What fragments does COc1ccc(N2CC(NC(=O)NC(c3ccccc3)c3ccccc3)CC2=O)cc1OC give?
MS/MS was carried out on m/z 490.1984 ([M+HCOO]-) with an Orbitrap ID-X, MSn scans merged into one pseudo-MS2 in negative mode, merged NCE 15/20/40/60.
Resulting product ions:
# peak_mz  Intensity
41.998  39.9
44.998  41.4
132.046  18.3
159.033  30.9
160.040  66.1
188.035  99.7
189.030  16.3
203.059  100.0
218.082  81.2
224.108  15.5
225.102  35.4
444.192  30.0
